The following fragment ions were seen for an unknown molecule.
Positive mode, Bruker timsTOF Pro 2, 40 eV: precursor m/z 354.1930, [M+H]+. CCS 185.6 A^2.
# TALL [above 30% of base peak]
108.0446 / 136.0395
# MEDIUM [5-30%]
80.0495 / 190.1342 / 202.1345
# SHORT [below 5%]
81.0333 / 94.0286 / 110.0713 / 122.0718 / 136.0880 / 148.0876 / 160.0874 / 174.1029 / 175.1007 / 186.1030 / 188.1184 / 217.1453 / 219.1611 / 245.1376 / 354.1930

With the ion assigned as [M+H]+, the free molecule has mass 354.1930 - 1.0073 = 353.1857.
35 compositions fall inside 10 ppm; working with C19H23N5O2 (+1.6 ppm; RDBE 11).
Main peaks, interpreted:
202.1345 C12H16N3+, loss of C7H8N2O2
190.1342 C11H16N3+, loss of C8H8N2O2
136.0395 C7H6NO2+, loss of C12H18N4
108.0446 C6H6NO+, loss of C13H18N4O
80.0495 C5H6N+, loss of C14H18N4O2
Bond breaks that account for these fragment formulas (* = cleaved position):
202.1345 *CC(c1nc(C2CC2)n[nH]1)C(C*)C1CC1
136.0395 *C(=O)c1ncoc1C1CC1
108.0446 *c1ncoc1C1CC1
Record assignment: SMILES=N1(C(=O)c2ncoc2C2CC2)CC(c2nc(C3CC3)n[nH]2)C(C2CC2)C1; formula=C19H23N5O2
